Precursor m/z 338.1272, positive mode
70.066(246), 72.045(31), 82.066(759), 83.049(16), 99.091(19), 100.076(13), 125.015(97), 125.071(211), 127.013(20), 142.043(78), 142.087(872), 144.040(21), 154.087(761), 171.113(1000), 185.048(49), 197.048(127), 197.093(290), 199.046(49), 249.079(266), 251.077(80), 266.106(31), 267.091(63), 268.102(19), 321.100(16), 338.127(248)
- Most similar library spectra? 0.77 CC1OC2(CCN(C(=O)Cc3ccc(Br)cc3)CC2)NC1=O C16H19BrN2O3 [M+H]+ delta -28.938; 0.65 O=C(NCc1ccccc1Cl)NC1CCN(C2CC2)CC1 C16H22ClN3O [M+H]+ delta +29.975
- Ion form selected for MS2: [M+H]+
- Possible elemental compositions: C16H20ClN3O3 (+1.8 ppm), C10H21F2NO9 (+4.4 ppm), C16H20ClF4N (-6.3 ppm), C9H14F3N9O2 (-6.9 ppm); 60 CHNOPSFCl formulas within 10 ppm
- Molecular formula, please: C16H20ClN3O3
- Top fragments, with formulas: 197.093 C9H13N2O3+, 171.113 C8H15N2O2+, 154.087 C8H12NO2+, 142.087 C7H12NO2+, 82.066 C5H8N+
- Which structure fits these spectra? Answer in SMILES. CC1OC2(CCN(C(=O)NCc3ccccc3Cl)CC2)NC1=O
- Instrument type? Bruker timsTOF Pro 2
- Which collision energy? 20 eV
- CCS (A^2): 181.9
